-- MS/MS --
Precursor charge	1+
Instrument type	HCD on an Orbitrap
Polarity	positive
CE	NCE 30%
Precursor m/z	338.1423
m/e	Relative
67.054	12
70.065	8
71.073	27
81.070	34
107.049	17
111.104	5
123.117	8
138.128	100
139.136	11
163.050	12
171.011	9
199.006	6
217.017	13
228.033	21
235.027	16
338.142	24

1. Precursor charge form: [M+H]+
2. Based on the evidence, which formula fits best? C17H23NO4S
3. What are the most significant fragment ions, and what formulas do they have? 228.033 C9H10NO4S+; 138.128 C9H16N+; 107.049 C7H7O+; 81.070 C6H9+; 71.073 C4H9N+
4. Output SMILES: O=C(O)Cc1cccc(S(=O)(=O)N2CCC(C3CCCC3)C2)c1
